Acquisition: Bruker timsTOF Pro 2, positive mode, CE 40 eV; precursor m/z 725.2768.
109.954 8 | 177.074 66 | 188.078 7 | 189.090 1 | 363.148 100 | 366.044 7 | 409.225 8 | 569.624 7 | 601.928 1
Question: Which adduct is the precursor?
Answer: [2M+H]+
Question: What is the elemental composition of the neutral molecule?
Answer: C18H17F3N4O
